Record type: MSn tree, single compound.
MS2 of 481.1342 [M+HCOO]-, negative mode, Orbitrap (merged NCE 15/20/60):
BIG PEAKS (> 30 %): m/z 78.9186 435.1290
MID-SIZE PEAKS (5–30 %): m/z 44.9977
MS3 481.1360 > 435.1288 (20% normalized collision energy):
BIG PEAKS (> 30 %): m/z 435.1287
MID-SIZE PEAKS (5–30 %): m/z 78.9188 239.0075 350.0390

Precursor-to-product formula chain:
C22H30BrN2O5- -(CH2O2)-> C21H28BrN2O3-
Formula: C21H29BrN2O3
Smiles: CC(C)CN1CC(C(=O)NCC2(c3ccc(Br)cc3)CCOCC2)CC1=O
